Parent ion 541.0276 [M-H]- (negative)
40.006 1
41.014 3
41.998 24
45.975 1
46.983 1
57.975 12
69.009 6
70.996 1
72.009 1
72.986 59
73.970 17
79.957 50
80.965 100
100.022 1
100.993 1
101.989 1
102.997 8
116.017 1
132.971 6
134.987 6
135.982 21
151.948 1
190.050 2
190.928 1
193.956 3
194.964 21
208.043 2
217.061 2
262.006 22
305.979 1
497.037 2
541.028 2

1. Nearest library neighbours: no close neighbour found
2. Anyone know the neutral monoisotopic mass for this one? 542.0348
3. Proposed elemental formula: C18H18N6O8S3
4. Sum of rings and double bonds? 13
5. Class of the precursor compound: Lactams / Beta lactams
6. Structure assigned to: Cefonicid
7. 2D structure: C(O)(C(=O)NC1C(=O)N2C(C(=O)O)=C(CSc3nnnn3CS(=O)(=O)O)CSC12)c1ccccc1
8. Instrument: Orbitrap ID-X, MSn scans merged into one pseudo-MS2
9. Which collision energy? stepped or merged NCE 20/30/40/60
